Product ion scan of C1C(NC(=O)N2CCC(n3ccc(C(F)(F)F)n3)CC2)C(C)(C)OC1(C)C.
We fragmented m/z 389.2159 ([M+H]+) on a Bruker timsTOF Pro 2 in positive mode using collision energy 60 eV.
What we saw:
67.055 12
79.055 6
81.071 18
82.066 8
84.081 19
92.050 7
107.086 9
109.102 41
110.061 20
117.027 69
125.071 9
137.033 100
149.033 35
179.118 10
203.079 23
246.086 40
